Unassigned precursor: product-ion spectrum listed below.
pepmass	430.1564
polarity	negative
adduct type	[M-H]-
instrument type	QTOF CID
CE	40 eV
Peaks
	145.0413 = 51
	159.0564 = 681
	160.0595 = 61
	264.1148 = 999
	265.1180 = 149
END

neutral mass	431.1645
precursor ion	C25H21FN3O3-
formula	C25H22FN3O3
name	N-benzyl-2-(3-fluoro-4-methoxyphenyl)-N-[(4-oxo-3,4-dihydroquinazolin-2-yl)methyl]acetamide
smiles	COc1ccc(CC(=O)N(Cc2ccccc2)Cc2nc3ccccc3c(=O)[nH]2)cc1F
